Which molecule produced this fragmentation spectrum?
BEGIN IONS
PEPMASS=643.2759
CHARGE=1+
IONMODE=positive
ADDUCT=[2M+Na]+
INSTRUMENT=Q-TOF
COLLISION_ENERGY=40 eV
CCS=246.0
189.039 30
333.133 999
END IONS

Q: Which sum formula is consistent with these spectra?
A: C17H18N4O2
Q: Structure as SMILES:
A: c12cc(C)ccc1CCCC2NC(=O)c1nccnc1C(N)=O
